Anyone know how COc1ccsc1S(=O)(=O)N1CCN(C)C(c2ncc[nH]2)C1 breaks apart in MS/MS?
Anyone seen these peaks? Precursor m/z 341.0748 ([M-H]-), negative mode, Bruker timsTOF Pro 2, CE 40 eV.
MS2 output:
(341.0760 5) C13H17N4O3S2-; (165.1142 3) C8H13N4-; (161.9455 10); (122.0728 26) C6H8N3-; (113.9785 19); (113.0072 15) C5H5OS-; (107.0492 3); (97.9841 100); (71.9685 10)
